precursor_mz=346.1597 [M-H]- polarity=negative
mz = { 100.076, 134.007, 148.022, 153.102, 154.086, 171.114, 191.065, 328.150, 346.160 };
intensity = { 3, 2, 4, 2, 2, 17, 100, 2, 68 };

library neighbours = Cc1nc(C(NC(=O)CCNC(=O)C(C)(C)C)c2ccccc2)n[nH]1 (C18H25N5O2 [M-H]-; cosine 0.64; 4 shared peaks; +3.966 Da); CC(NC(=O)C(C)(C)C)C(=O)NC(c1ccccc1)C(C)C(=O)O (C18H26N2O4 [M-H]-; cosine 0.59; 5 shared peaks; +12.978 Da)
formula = C18H25N3O2S
rdbe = 8
name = N-[3-(1,3-benzothiazol-2-yl)propyl]-2-(2,2-dimethylpropanamido)propanamide
smiles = CC(NC(=O)C(C)(C)C)C(=O)NCCCc1nc2ccccc2s1
instrument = Bruker timsTOF Pro 2
collision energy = stepped 20/40/60 eV
ccs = 192.3
